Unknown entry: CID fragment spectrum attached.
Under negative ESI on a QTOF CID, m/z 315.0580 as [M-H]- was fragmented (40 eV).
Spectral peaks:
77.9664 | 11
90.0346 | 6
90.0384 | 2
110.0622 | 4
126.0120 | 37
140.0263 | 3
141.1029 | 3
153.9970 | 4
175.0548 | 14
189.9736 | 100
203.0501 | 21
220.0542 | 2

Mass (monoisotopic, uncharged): 316.0648
Which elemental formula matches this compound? C13H17ClN2O3S
Proposed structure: CNC(=O)C1(NS(=O)(=O)c2ccccc2Cl)CCCC1
